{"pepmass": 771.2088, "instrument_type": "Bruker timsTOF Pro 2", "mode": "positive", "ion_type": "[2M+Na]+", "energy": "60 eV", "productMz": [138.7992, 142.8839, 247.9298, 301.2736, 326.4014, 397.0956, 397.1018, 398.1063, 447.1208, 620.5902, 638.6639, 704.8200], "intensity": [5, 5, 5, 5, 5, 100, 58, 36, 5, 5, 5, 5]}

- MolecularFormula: C19H19FN2O3S
